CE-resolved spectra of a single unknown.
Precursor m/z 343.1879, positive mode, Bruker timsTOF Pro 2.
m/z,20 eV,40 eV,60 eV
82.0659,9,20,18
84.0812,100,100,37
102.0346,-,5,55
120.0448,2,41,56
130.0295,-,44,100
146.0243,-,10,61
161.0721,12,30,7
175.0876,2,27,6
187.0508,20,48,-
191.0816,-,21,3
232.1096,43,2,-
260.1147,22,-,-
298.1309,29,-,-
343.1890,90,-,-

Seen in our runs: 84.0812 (C5H10N+) tops the low-energy scan, 130.0295 (C8H4NO+) tops the high-energy scan.
Adduct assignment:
[M+H]+
What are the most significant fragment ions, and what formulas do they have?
298.1309 C15H16N5O2+, 260.1147 C12H14N5O2+, 191.0816 C10H11N2O2+, 175.0876 C10H11N2O+, 161.0721 C9H9N2O+, 146.0243 C8H4NO2+, 130.0295 C8H4NO+, 120.0448 C7H6NO+
Based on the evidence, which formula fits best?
C17H22N6O2
What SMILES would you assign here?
CCNC(=O)c1ccc(NC(=O)c2cn(C3CCNCC3)nn2)cc1
